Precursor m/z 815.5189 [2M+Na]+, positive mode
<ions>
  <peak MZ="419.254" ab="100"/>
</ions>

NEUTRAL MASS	396.2638
FORMULA	C22H32N6O
INSTRUMENT	Bruker timsTOF Pro 2
COLLISION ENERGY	40 eV
CCS	280.4
